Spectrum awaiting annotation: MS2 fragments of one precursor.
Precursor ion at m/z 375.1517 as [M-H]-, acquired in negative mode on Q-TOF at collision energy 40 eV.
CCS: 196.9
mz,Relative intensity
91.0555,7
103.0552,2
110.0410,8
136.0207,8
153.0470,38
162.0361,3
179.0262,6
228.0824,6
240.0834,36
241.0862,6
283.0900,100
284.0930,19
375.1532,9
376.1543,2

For [M-H]- the neutral molecule weighs 375.1517 + 1.0073 = 376.1590.
Taking C23H21FN2O2 from the 98 candidates at 10 ppm (+0.7 ppm error, RDBE 14).
Explained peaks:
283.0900 C16H12FN2O2-, loss of toluene (C7H8)
240.0834 C15H11FNO-, loss of C8H9NO
179.0262 C8H4FN2O2-, loss of C15H16
153.0470 C7H6FN2O-, loss of C16H14O
136.0207 C7H3FNO-, loss of C16H17NO
110.0410 C6H5FN-, loss of C17H15NO2
91.0555 C7H7-, loss of C16H13FN2O2
Bond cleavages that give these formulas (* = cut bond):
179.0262 *C(=O)Nc1ccc(F)c(C(N)=O)c1
153.0470 *Nc1ccc(F)c(C(N)=O)c1
136.0207 *c1ccc(F)c(C(N)=O)c1
110.0410 *Nc1ccc(F)c(*)c1
Name: 5-(2-benzyl-3-phenylpropanamido)-2-fluorobenzamide; Formula: C23H21FN2O2; SMILES: c1ccccc1CC(Cc1ccccc1)C(=O)Nc1ccc(F)c(C(N)=O)c1
